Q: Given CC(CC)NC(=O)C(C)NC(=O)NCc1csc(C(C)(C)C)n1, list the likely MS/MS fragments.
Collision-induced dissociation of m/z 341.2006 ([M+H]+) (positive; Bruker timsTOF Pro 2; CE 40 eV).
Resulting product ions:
strong, above 30% of base peak: 154.069 197.075
medium, 5-30%: 98.006 145.134 115.051
weak, below 5%: 88.040 74.097
